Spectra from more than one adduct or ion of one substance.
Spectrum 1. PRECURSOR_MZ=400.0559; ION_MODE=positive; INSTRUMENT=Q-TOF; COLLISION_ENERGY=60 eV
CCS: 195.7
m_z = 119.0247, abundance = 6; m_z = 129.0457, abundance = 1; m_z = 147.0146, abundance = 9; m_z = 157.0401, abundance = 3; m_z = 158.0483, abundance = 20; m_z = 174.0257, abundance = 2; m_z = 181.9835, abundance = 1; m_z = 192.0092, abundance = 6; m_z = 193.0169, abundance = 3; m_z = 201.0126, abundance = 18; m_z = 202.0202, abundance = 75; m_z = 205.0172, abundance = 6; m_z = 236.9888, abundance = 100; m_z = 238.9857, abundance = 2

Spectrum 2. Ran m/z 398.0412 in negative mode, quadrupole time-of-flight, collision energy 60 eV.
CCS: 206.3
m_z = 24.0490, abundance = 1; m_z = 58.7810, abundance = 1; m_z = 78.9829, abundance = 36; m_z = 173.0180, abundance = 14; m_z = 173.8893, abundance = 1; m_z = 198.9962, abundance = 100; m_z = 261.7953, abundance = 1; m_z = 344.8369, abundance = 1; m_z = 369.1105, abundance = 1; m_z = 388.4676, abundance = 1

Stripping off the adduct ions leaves 399.0486 from 400.0559 as [M+H]+, 399.0485 from 398.0412 as [M-H]-.
Question: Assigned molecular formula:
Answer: C16H18ClN3O3S2
Question: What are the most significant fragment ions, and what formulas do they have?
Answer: from the [M-H]- precursor, 173.0180 C9H5N2S-
Question: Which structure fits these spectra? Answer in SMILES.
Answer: CS(=O)(=O)CC1CCN(C(=O)Nc2ccc(-c3ccc(Cl)s3)nc2)C1
